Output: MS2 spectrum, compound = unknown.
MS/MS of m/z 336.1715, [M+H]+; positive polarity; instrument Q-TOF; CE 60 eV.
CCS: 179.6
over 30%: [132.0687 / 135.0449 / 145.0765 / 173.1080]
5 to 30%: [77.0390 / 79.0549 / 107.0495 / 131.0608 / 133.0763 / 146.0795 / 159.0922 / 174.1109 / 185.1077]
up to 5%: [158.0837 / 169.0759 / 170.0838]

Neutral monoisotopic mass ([M+H]+): 336.1715 - 1.0073 = 335.1642 Da
37 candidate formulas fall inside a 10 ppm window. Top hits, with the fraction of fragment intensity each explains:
C13H21N9S +0.5 ppm, 87%
C17H22FN3O3 -0.9 ppm, 94%
C11H23FN7O2P +2.2 ppm, 93%
C20H21N3O2 +2.5 ppm, 94%
C17H25N3O2S -7.5 ppm, 94%
Tie-break: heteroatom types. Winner C20H21N3O2 (+2.5 ppm, RDBE 12); runner-up C17H22FN3O3 needs more element kinds.
Sub-formulas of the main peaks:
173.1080 C11H13N2+, loss of C9H9NO2
145.0765 C9H9N2+, loss of C11H13NO2
135.0449 C8H7O2+, loss of C12H15N3
133.0763 C8H9N2+, loss of C12H13NO2
132.0687 C8H8N2+, loss of C12H14NO2
107.0495 C7H7O+, loss of C13H15N3O
77.0390 C6H5+, loss of C14H17N3O2; phenyl
The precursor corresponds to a C20H21N3O2 species with structure Cc1ccc(O)c(C(=O)N2CCCC(c3nc4ccccc4[nH]3)C2)c1.
